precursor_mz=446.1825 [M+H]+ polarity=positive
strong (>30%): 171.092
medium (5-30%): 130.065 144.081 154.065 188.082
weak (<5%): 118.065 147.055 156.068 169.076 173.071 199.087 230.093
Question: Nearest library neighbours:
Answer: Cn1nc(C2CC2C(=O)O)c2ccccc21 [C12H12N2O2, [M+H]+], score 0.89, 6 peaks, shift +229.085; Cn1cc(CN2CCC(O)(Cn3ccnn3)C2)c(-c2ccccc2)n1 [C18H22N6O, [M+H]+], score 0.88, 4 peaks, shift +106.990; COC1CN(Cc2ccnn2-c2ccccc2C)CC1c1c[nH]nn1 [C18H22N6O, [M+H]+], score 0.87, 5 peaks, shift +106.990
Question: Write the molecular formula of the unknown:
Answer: C24H23N5O4
Question: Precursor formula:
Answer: C24H24N5O4+
Question: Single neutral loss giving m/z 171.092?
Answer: C13H13N3O4
Question: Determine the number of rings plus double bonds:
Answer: 16
Question: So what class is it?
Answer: Diazanaphthalenes / Benzodiazines
Question: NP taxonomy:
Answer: Alkaloids / Anthranilic acid alkaloids / Quinazoline alkaloids
Question: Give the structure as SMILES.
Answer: CC1NC2N(C1=O)c1ccccc1C2(O)CC1C(=O)NC(C)c2nc3ccccc3c(=O)n21
Question: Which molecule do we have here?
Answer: Fumiquinazoline a
Question: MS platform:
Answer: Orbitrap ID-X
Question: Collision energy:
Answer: NCE 60%
